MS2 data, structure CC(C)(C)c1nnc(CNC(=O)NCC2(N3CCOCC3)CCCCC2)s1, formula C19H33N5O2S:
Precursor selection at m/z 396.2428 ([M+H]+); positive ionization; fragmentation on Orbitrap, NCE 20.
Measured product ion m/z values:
172.0904,78 C7H14N3S+
199.1811,4 C11H23N2O+
225.1600,51 C12H21N2O2+
309.1748,44 C15H25N4OS+
396.2424,100 C19H34N5O2S+
